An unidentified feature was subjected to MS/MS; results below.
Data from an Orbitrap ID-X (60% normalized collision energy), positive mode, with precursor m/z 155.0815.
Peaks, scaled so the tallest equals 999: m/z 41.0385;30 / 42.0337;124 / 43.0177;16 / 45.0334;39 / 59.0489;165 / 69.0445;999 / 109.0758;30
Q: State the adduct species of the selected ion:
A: [M+H]+
Q: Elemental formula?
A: C7H10N2O2
Q: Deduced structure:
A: CC(C)(C(=O)O)n1cccn1
